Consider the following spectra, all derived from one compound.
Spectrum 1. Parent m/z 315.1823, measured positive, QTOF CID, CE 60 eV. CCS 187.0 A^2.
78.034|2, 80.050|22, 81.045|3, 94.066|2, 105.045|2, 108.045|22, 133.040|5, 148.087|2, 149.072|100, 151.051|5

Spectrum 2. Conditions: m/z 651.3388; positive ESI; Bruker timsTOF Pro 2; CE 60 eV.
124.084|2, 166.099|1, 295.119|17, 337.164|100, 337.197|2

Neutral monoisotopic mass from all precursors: 314.1750 from 315.1823 as [M+H]+; 314.1748 from 651.3388 as [2M+Na]+.
1. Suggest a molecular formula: C17H22N4O2
2. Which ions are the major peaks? from the [M+H]+ precursor, 151.051 C7H7N2O2+, 149.072 C8H9N2O+, 133.040 C7H5N2O+, 108.045 C6H6NO+, 80.050 C5H6N+
3. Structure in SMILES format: CC(C)Oc1ccc(CNC(=O)c2cc(C3CC3)n(C)n2)cn1
4. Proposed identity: 5-cyclopropyl-1-methyl-N-{[6-(propan-2-yloxy)pyridin-3-yl]methyl}-1H-pyrazole-3-carboxamide
